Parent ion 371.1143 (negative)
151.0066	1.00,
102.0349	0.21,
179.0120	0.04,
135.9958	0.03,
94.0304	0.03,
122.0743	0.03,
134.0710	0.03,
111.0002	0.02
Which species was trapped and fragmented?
[M-H]-
Provide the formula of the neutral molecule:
C16H17ClN8O
Anyone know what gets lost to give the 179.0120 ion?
C9H12N4O
Compound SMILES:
Cc1nc2n(n1)CC(NC(=O)Cn1nnc(-c3ccc(Cl)cc3)n1)CC2
Instrument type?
Bruker timsTOF Pro 2
CE:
60 eV
Collision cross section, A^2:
193.1
